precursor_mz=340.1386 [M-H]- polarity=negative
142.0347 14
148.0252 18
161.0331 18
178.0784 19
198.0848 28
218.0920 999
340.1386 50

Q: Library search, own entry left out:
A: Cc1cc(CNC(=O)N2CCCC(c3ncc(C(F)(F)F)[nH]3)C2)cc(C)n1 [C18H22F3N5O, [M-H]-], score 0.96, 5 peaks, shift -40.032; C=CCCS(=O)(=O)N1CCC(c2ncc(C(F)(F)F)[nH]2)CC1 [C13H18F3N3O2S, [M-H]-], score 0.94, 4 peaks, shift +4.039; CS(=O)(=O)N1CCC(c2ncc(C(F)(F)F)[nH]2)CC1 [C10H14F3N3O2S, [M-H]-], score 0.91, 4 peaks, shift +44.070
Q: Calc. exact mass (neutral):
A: 341.1463
Q: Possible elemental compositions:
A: C15H18F3N5O (-1.4 ppm), C12H19N7O5 (+3.3 ppm), C11H20N9O2P (-5.5 ppm), C17H27NO2S2 (-7.2 ppm); 48 CHNOPSFCl formulas within 10 ppm
Q: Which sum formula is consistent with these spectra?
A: C15H18F3N5O
Q: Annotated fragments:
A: 218.0920 C9H11F3N3-
Q: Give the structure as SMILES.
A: Cn1nccc1CC(=O)N1CCCC(c2ncc(C(F)(F)F)[nH]2)C1
Q: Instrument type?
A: Bruker timsTOF Pro 2
Q: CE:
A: stepped 20/40/60 eV
Q: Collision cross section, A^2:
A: 186.2
